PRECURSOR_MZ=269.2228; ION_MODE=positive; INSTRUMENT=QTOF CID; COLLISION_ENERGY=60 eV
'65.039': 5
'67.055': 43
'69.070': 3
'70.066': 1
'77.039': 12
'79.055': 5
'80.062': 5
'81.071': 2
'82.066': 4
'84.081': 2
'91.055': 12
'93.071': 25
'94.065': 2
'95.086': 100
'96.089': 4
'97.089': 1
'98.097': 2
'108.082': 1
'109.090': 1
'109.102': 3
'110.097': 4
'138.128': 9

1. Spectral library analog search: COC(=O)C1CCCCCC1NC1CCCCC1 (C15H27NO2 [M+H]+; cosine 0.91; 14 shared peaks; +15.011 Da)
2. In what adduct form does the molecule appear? [M+H]+
3. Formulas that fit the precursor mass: C15H28N2O2 (+1.7 ppm), C8H25FN8O (+7.4 ppm)
4. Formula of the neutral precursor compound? C15H28N2O2
5. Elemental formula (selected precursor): C15H29N2O2+
6. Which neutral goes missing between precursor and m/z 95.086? C8H18N2O2
7. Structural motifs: amide, alcohol, secondary amine
8. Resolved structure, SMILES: CC(NCC1CCCCC1O)C(=O)NC1CCCC1
